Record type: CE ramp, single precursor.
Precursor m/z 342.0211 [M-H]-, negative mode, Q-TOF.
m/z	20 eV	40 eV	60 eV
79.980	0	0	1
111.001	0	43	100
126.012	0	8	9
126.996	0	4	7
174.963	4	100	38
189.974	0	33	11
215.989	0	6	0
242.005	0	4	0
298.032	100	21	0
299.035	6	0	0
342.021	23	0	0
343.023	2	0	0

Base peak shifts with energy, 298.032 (C13H13ClNO3S-) first, then 111.001 (C6H4Cl-) at the top of the ramp.
{"fragments": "298.032 C13H13ClNO3S-, 189.974 C6H5ClNO2S-, 174.963 C6H4ClO2S-, 111.001 C6H4Cl-", "formula": "C14H14ClNO5S", "smiles": "O=C(O)c1ccc(S(=O)(=O)NC2CC3OC2C2CC32)c(Cl)c1"}
